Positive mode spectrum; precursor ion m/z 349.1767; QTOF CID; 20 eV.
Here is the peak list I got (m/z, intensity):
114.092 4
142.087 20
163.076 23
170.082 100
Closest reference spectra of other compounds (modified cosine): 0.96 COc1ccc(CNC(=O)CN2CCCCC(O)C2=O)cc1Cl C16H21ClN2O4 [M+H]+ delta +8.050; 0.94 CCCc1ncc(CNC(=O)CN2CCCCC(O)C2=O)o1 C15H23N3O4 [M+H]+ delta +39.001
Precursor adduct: [M+H]+
Possible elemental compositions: C18H24N2O5 (+2.6 ppm), C13H24F4N2O4 (+6.3 ppm), C17H27F2O3P (+8.1 ppm), C21H26F2S (-8.3 ppm); 52 CHNOPSFCl formulas within 10 ppm
What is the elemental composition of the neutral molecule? C18H24N2O5
Which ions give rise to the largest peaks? 170.082 C8H12NO3+, 163.076 C10H11O2+, 142.087 C7H12NO2+, 114.092 C6H12NO+
List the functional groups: amide, lactam, alcohol, benzene ring
Connectivity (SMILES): O=C(CN1CCCCC(O)C1=O)NCc1cccc2c1OCCCO2
